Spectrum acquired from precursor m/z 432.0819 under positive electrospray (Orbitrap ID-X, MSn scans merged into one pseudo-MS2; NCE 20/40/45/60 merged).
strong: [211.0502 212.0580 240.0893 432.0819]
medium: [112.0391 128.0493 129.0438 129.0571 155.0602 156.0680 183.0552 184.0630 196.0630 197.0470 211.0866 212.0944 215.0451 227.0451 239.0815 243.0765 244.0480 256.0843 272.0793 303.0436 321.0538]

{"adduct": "[M+H]+", "fragments": "240.0893 C14H12N2O2+; 212.0580 C12H8N2O2+; 211.0502 C12H7N2O2+", "formula": "C20H15F2N3O4S", "rdbe": "14", "name": "N-(2,5-difluorophenyl)-11-ethyl-10-oxo-10,11-dihydropyrido[3,2-b][1,4]benzoxazepine-8-sulfonamide", "smiles": "CCN1C(=O)c2cc(S(=O)(=O)Nc3cc(F)ccc3F)ccc2Oc2cccnc21"}
